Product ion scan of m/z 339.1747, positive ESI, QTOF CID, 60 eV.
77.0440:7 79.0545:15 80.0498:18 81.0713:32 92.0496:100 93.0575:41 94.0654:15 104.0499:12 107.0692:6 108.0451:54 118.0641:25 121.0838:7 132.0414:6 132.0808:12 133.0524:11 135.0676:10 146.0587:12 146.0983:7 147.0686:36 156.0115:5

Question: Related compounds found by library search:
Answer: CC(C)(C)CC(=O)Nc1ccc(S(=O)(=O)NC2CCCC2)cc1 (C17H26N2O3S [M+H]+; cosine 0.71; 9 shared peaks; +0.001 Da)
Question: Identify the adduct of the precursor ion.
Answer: [M+H]+
Question: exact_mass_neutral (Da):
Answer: 338.1664
Question: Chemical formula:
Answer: C17H26N2O3S
Question: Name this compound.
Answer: N-[4-(cyclopentylsulfamoyl)phenyl]-4-methylpentanamide
Question: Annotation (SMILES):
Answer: CC(C)CCC(=O)Nc1ccc(S(=O)(=O)NC2CCCC2)cc1
